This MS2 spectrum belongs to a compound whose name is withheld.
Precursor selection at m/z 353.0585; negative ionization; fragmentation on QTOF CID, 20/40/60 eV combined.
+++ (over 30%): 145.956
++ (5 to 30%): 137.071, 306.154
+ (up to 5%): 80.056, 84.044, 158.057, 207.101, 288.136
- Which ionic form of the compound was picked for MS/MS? [M-H]-
- Composition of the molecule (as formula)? C15H16Cl2N4O2
- What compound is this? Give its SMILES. Cc1nnc(CC2CCC(NC(=O)c3c(Cl)cncc3Cl)C2)o1
